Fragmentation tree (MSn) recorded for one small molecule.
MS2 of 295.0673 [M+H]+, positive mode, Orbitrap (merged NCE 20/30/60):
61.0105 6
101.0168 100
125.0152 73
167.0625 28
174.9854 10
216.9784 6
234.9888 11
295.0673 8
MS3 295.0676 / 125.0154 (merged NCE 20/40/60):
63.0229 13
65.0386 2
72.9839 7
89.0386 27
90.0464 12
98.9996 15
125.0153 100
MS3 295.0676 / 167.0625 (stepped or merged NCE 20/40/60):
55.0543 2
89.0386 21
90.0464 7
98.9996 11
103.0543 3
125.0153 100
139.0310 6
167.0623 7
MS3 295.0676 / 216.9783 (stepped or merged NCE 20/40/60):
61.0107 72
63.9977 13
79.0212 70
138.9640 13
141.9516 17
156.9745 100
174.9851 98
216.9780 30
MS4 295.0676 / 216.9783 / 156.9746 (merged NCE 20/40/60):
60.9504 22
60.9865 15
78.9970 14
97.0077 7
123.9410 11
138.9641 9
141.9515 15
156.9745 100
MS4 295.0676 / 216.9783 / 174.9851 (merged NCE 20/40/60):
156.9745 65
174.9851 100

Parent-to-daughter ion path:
C14H16ClN2OS+, minus C7H10N2OS gives C7H6Cl+
C14H16ClN2OS+, minus C4H4N2OS gives C10H12Cl+
1. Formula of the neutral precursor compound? C14H15ClN2OS
2. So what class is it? Phenylacetamides
3. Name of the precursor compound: 4-CMTB
4. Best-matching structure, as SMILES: CC(C)C(C(=O)Nc1nccs1)c1ccc(Cl)cc1
